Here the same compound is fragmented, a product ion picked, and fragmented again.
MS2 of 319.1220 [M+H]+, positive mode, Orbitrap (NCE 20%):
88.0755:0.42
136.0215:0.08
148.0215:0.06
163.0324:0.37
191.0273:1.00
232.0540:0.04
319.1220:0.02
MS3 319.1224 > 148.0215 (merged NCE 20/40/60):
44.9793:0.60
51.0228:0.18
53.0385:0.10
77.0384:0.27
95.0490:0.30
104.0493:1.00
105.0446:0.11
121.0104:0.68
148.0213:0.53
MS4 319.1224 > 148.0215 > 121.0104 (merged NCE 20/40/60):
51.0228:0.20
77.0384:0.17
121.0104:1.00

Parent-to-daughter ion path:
C15H19N4O2S+ -(C7H13N3O2)-> C8H6NS+ -(CHN)-> C7H5S+
{"formula": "C15H18N4O2S", "smiles": "Cc1nc(C#N)c(NCC(c2cccs2)N2CCOCC2)o1"}
